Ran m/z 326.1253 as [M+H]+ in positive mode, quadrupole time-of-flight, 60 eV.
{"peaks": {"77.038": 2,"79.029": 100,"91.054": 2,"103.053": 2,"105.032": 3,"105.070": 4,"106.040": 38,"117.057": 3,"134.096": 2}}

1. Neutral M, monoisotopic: 325.1175
2. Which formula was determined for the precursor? C16H16N5O3+
3. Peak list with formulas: 105.070 C8H9+, 79.029 C4H3N2+
4. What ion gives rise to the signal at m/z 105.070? C8H9+
5. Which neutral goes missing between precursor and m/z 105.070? C8H7N5O3
6. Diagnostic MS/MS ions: 77.038 = phenyl
7. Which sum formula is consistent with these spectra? C16H15N5O3
8. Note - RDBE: 12
9. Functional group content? amide, benzene ring, pyrimidine
10. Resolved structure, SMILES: Cc1cccc(NC(=O)Cn2c(-c3ncccn3)noc2=O)c1C
